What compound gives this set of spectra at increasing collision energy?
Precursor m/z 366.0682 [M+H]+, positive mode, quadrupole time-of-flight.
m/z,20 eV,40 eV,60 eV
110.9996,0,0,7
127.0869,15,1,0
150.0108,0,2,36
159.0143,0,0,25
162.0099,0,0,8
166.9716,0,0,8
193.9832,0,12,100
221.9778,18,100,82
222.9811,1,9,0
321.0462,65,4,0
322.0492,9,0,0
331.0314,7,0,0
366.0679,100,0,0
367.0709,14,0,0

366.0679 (C16H17ClN3O3S+) is most intense at low collision energy but is overtaken by 193.9832 (C9H5ClNS+) at high collision energy.
Which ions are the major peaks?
321.0462 C15H14ClN2O2S+, 221.9778 C10H5ClNOS+, 193.9832 C9H5ClNS+, 159.0143 C9H5NS+, 127.0869 C6H11N2O+
From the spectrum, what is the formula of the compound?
C16H16ClN3O3S
Structure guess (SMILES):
NC(=O)C1(O)CCCN(C(=O)c2csc(-c3cccc(Cl)c3)n2)C1
